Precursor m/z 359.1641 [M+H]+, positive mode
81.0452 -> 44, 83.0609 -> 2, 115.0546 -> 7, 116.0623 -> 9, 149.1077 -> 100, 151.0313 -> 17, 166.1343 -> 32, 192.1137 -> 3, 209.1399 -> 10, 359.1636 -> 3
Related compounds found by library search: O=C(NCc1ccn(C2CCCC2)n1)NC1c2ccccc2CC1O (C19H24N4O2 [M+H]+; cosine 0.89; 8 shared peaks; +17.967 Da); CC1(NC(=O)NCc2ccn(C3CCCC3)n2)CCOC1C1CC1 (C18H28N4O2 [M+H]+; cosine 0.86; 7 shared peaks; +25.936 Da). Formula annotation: C19H23ClN4O. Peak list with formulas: 166.1343 C9H16N3+; 149.1077 C9H13N2+; 81.0452 C4H5N2+. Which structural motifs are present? urea, benzene ring, pyrazole, aryl chloride. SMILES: O=C(NCc1ccn(C2CCCC2)n1)NC1CCc2c(Cl)cccc21. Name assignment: 3-(4-chloro-2,3-dihydro-1H-inden-1-yl)-1-[(1-cyclopentyl-1H-pyrazol-3-yl)methyl]urea. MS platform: Bruker timsTOF Pro 2. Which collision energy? stepped 20/40/60 eV. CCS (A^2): 189.3.
